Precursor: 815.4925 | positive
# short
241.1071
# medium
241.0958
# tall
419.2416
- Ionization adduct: [2M+Na]+
- Neutral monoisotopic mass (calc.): 396.2525
- Molecular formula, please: C23H32N4O2
- For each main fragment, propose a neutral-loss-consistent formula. 419.2416 C23H32N4NaO2+, 241.0958 C12H14N2NaO2+
- Groups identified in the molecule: amide; urea; benzene ring; piperidine
- Can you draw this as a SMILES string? c1cc(NC(=O)C(C)C)ccc1CNC(=O)N1CCC(n2c(C)ccc2C)CC1
- Instrument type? Bruker timsTOF Pro 2
- Energy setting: 60 eV
- Collision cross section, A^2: 286.2
